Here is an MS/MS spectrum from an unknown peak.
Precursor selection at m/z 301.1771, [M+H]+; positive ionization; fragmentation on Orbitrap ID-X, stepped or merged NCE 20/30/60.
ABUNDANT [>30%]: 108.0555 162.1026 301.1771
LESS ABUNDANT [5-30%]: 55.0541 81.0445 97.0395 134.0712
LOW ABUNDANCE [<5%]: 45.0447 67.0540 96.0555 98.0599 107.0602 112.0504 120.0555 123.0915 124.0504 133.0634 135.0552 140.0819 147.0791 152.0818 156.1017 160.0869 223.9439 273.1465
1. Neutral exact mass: 300.1699
2. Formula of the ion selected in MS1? C15H21N6O+
3. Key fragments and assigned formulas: 162.1026 C9H12N3+, 134.0712 C7H8N3+, 108.0555 C5H6N3+, 107.0602 C6H7N2+, 97.0395 C4H5N2O+, 81.0445 C4H5N2+, 55.0541 C4H7+
4. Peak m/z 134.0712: C7H8N3+
5. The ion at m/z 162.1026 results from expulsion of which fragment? C6H9N3O
6. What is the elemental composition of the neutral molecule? C15H20N6O
7. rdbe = 9
8. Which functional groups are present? aniline nitrogen, piperidine, pyrimidine
9. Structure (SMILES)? c1nccnc1N1CCC(Nc2cc(OCC)ncn2)CC1
